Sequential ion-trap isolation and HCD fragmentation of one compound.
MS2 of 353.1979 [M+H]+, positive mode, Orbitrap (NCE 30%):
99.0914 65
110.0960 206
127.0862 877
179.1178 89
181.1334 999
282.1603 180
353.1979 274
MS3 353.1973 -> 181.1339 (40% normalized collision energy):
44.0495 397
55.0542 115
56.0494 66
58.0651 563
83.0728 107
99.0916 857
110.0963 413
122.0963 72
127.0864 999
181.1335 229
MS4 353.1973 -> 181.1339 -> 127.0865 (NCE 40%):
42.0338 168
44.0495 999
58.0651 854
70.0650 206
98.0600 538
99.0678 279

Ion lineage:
C20H25N4O2+ -(C10H8N2O)-> C10H17N2O+ -(C4H6)-> C6H11N2O+
{"formula": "C20H24N4O2", "smiles": "CN1CCC(N2CCC(NC(=O)c3nccc4ccccc34)CC2)C1=O"}
